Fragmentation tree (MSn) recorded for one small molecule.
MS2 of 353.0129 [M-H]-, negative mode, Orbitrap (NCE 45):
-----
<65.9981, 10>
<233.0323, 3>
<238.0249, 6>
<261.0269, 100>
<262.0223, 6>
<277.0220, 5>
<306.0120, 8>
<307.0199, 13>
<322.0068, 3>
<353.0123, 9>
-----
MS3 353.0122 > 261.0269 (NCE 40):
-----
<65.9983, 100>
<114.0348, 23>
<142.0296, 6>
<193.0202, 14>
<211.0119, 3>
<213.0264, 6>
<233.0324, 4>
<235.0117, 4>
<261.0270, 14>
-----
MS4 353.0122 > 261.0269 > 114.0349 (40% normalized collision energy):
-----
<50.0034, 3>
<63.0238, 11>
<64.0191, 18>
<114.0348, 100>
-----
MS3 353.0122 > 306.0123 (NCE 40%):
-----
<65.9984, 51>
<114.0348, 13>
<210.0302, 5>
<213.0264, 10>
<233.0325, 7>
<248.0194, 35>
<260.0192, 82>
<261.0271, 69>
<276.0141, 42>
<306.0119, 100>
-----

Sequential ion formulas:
C13H4F3N4O5- -(N2O4)-> C13H4F3N2O-
C13H4F3N4O5- -(HNO2)-> C13H3F3N3O3-
formula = C13H5F3N4O5
smiles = N#Cc1c(C(F)(F)F)c([N+](=O)[O-])c(-c2cccc([N+](=O)[O-])c2)[nH]c1=O
name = SynuClean-D
